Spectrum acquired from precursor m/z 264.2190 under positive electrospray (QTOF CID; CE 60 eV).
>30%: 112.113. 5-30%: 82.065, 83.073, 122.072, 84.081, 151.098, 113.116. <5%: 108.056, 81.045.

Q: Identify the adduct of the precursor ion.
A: [M+H]+
Q: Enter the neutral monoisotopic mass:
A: 263.2110
Q: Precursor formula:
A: C14H26N5+
Q: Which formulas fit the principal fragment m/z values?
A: 151.098 C7H11N4+; 122.072 C6H8N3+; 112.113 C7H14N+; 108.056 C5H6N3+; 84.081 C5H10N+; 83.073 C5H9N+; 82.065 C5H8N+
Q: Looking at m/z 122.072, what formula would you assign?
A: C6H8N3+
Q: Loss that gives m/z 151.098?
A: C7H15N
Q: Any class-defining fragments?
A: 84.081 = tetrahydropyridinium (piperidine type)
Q: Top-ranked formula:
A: C14H25N5
Q: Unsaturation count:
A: 5
Q: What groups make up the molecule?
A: tertiary amine, aniline nitrogen, piperidine, pyrimidine
Q: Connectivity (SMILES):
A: CN1CCC(CN(C)c2ccnc(N(C)C)n2)CC1
